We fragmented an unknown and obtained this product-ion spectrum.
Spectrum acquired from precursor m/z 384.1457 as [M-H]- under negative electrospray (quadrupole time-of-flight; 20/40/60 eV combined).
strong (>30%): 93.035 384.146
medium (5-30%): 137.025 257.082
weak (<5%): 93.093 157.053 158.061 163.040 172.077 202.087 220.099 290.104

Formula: C21H23NO6
Smiles: O=C(O)CC1CN(C(=O)c2ccccc2OCCOc2ccccc2)CCO1
